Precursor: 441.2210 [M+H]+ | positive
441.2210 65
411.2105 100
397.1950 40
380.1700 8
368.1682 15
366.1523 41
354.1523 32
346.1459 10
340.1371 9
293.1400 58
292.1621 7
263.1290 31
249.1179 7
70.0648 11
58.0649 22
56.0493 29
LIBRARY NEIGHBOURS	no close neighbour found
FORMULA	C23H26F2N6O
PRECURSOR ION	C23H27F2N6O+
DIAGNOSTIC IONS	70.0648 = pyrrolinium (proline/pyrrolidine immonium)
CLASS	Amines
SMILES	N#Cc1ccnc(Nc2cc(C3CCN(C4COC4)CC3)cc(N3CCC(F)(F)C3)n2)c1
INSTRUMENT	Orbitrap ID-X
COLLISION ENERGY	45% (normalized)
